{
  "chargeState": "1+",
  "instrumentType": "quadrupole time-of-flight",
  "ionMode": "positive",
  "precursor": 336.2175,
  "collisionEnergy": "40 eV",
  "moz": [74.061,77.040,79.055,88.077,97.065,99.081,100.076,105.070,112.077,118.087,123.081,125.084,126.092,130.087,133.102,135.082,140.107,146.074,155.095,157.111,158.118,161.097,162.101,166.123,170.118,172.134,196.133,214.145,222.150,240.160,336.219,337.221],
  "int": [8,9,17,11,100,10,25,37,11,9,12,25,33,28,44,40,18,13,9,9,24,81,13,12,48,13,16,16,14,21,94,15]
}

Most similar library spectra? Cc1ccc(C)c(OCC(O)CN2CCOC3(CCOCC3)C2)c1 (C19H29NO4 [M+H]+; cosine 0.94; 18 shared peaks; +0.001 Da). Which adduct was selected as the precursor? [M+H]+. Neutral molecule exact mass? 335.2097. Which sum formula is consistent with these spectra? C19H29NO4. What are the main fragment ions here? 170.118 C9H16NO2+; 161.097 C11H13O+; 135.082 C9H11O+; 133.102 C10H13+; 130.087 C6H12NO2+; 126.092 C7H12NO+; 105.070 C8H9+; 97.065 C6H9O+. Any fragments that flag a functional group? 100.076 = methylene-morpholinium. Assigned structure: Cc1cc(C)cc(OCC(O)CN2CCOC3(CCOCC3)C2)c1.
